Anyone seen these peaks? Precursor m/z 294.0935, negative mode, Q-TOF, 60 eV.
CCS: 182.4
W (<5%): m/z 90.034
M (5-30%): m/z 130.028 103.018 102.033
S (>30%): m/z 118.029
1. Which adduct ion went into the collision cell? [M-H]-
2. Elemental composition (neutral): C13H17N3O3S
3. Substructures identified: sulfone, methoxy, benzene ring
4. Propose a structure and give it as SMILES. CC(C)CS(=O)(=O)c1n[nH]c(-c2ccc(OC)cc2)n1
